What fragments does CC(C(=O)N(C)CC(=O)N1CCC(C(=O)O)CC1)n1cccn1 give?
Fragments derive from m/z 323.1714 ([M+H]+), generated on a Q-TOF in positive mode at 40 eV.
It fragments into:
30-100%: [95.061]
5-30%: [166.098 / 126.056 / 98.061]
0-5%: [255.135 / 194.093 / 156.102 / 130.087 / 123.055 / 112.076 / 70.066]
Collision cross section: 174.6
